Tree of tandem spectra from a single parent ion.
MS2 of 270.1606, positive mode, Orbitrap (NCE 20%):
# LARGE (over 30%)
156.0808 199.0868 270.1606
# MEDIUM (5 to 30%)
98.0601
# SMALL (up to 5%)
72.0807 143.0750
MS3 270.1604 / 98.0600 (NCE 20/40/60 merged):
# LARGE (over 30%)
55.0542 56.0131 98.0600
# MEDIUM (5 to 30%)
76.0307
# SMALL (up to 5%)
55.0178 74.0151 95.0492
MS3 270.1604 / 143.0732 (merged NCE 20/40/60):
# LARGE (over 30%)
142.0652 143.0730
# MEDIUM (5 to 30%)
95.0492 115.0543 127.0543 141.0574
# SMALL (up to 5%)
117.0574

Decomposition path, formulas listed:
C16H20N3O+, minus C11H12N2 gives C5H8NO+
C16H20N3O+, minus C6H11N2O gives C10H9N+
Which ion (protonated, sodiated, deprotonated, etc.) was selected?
[M+H]+
Which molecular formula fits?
C16H19N3O
Structure, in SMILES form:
O=C(NCCc1ccc2ncccc2c1)N1CCCC1
